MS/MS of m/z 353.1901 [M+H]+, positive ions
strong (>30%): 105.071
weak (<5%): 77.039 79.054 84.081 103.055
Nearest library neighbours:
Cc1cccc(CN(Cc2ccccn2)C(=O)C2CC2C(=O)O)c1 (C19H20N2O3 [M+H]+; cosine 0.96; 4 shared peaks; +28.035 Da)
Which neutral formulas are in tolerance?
C18H28N2O3S (+2.2 ppm), C17H33ClO3S (-3.0 ppm), C18H31ClF2S (+7.1 ppm), C13H26F2N6OS (-8.1 ppm), C14H30ClN4O2P (+9.5 ppm); 46 CHNOPSFCl formulas within 10 ppm
Formula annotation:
C18H28N2O3S
Note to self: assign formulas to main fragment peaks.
105.071 C8H9+; 79.054 C6H7+; 77.039 C6H5+
Moieties:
amide; sulfonamide; benzene ring; piperidine
What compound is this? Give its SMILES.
Cc1ccccc1CS(=O)(=O)NC1CCN(C(=O)CC(C)C)CC1
Instrument:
Bruker timsTOF Pro 2
Collision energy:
40 eV
CCS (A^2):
183.9
